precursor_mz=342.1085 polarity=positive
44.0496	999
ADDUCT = [M+H]+
FORMULA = C15H17F2N3O2S
SMILES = CN(CC1(C)COC1)C(=O)Nc1cccc2nc(C(F)F)sc12
NAME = 1-[2-(difluoromethyl)-1,3-benzothiazol-7-yl]-3-methyl-3-[(3-methyloxetan-3-yl)methyl]urea
INSTRUMENT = Orbitrap ID-X
COLLISION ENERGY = NCE 60%
